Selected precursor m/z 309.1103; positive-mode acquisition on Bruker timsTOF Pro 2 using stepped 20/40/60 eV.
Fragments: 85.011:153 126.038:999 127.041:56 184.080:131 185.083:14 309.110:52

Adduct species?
[M+H]+
Molecular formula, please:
C15H20N2OS2
Suggested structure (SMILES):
Cc1nc(C)c(CN2CC(CO)C(c3ccsc3)C2)s1
